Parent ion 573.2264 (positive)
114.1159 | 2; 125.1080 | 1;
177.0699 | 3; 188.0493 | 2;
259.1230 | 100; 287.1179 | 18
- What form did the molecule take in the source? [2M+H]+
- Neutral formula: C11H18N4O3S
- Which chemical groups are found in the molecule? lactam, sulfonamide, piperazine, pyrazole
- Annotation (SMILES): CC(C)C1C(=O)NCCN1S(=O)(=O)c1cnn(C)c1
- Name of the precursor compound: 4-[(1-methyl-1H-pyrazol-4-yl)sulfonyl]-3-(propan-2-yl)piperazin-2-one
- Instrument: Bruker timsTOF Pro 2
- CE: 40 eV
- CCS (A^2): 227.8
